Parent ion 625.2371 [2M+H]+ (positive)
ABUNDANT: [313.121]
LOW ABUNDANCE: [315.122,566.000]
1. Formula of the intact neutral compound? C14H20N2O4S
2. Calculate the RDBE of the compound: 6
3. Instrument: Bruker timsTOF Pro 2
4. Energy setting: 20 eV
5. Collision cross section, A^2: 222.3
